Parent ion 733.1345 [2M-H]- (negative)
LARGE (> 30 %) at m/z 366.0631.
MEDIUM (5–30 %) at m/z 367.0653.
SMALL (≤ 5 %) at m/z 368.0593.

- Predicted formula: C14H16F3NO5S
- MS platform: Bruker timsTOF Pro 2
- Energy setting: 20 eV
- CCS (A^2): 242.3
